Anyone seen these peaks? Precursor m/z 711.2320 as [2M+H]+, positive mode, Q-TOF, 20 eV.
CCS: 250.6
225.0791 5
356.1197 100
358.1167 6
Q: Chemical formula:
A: C16H22ClN3O2S
Q: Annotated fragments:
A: 225.0791 C11H14ClN2O+
Q: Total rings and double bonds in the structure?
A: 7
Q: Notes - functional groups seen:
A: amide, lactam, primary amine, thioether, benzene ring, aryl chloride
Q: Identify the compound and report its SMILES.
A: CSCCC(N)C(=O)N(C)C1CCN(c2ccccc2Cl)C1=O
